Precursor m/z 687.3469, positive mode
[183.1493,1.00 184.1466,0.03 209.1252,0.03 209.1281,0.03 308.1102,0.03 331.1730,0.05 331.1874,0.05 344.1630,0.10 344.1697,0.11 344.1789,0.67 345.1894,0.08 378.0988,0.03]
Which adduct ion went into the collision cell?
[2M+H]+
What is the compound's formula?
C19H22FN3O2
What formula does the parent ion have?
C38H45F2N6O4+
Give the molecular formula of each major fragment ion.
183.1493 C10H19N2O+
Which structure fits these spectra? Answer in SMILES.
O=C(c1c[nH]c2cccc(F)c12)N1CCCC(N2CCCC2=O)CC1
MS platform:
Bruker timsTOF Pro 2
Energy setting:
40 eV
CCS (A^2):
245.8
